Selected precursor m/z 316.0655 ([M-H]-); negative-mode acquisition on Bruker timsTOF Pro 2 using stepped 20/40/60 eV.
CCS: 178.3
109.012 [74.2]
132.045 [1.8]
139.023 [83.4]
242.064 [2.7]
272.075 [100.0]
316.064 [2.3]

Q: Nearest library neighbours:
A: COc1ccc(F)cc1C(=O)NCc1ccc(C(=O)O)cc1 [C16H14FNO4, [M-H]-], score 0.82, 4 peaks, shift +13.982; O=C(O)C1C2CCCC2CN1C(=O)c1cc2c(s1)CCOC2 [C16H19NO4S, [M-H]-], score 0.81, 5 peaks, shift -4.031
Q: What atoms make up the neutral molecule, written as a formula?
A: C16H15NO4S
Q: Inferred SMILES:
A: c1cccc(CC(=O)O)c1NC(=O)c1cc2c(s1)CCOC2
Q: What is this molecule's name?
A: 2-(2-{4H,6H,7H-thieno[3,2-c]pyran-2-amido}phenyl)acetic acid
